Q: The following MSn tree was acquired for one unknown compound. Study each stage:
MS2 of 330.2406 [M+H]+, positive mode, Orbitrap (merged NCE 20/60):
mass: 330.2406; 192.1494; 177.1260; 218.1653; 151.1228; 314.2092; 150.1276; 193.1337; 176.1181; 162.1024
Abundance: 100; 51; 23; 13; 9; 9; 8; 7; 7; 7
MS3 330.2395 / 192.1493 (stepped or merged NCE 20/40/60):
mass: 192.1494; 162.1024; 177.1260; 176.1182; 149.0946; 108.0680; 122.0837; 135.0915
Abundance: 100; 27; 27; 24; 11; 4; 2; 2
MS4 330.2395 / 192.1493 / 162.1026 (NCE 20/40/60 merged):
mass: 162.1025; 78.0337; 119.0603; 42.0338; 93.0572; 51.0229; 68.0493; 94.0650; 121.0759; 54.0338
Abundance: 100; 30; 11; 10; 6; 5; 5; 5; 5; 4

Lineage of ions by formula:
C17H28N7+, minus C6H10N4 gives C11H18N3+, minus C2H6 gives C9H12N3+
Formula: C17H27N7
Smiles: Cc1nc(N2CCN(CCn3nccn3)CC2)cc(C(C)(C)C)n1
Name: 4-tert-butyl-2-methyl-6-{4-[2-(2H-1,2,3-triazol-2-yl)ethyl]piperazin-1-yl}pyrimidine
